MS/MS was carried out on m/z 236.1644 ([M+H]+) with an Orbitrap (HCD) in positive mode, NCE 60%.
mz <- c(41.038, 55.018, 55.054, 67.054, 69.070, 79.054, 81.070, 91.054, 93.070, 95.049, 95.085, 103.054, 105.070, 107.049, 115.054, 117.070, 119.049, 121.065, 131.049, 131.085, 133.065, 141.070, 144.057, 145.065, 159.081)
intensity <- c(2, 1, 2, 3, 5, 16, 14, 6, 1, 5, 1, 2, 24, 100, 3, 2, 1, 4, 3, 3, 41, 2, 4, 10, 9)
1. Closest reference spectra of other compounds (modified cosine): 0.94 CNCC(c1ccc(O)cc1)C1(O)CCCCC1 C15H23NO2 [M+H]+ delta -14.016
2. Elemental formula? C14H21NO2
3. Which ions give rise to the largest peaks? 133.065 C9H9O+; 107.049 C7H7O+; 105.070 C8H9+
4. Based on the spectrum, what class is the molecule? Organooxygen compounds / Alcohols and polyols
5. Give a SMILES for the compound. NCC(c1ccc(O)cc1)C1(O)CCCCC1
